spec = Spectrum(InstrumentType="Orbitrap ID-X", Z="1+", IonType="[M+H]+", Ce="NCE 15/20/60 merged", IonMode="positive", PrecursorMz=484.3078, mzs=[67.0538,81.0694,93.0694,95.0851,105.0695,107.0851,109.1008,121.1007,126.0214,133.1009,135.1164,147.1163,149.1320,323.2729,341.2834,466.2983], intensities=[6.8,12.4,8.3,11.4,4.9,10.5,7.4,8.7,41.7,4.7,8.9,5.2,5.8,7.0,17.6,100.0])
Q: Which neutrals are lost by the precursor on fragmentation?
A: H2O (water) to 466.2983
Q: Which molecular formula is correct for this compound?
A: C26H45NO5S
Q: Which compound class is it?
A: Lipids and lipid-like molecules / Steroids and steroid derivatives
Q: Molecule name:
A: Taurolithocholic acid
Q: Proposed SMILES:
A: S(=O)(=O)(O)CCNC(=O)CCC(C)C1CCC2C3CCC4CC(O)CCC4(C)C3CCC12C
